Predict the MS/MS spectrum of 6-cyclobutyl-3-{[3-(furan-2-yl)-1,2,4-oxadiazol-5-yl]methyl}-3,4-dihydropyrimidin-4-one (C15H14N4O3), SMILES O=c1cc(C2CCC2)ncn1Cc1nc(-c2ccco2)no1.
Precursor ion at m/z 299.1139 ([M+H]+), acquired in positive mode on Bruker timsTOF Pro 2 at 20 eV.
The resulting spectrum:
{121.040   5; 135.056   6; 163.051   27; 163.088   25; 164.095   15; 191.082   65; 271.084   38; 299.115   100}
